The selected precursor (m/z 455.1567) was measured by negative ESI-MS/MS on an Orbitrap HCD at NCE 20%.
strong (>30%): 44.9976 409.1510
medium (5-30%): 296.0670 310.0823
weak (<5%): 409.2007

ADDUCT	[M+HCOO]-
CANDIDATE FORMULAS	C11H20F2N10O5 (-0.3 ppm), C21H22N4O5 (-1.3 ppm), C15H31N4O3PS2 (+2.4 ppm); 74 CHNOPSFCl formulas within 5 ppm
FORMULA	C21H22N4O5
FRAGMENTS	409.1510 C21H21N4O5-; 310.0823 C16H12N3O4-; 296.0670 C15H10N3O4-; 44.9976 CHO2-
NEUTRAL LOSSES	CH2O2 (formic acid from the adduct) to 409.1510
SMILES	n1cccc2c1c(=O)n(Cc1ccc3c(c1)OCO3)c(=O)n2CC(=O)NC(C)(C)C
